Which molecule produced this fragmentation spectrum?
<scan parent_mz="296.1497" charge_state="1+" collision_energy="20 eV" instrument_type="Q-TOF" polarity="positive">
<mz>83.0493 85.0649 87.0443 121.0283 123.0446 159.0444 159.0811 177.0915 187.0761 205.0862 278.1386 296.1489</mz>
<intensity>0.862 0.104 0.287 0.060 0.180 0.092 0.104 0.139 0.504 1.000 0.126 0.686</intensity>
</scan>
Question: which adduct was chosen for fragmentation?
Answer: [M+H]+
Question: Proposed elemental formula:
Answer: C15H21NO5
Question: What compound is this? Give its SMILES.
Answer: O=C(NCC(O)CO)c1ccccc1OCC1CCCO1
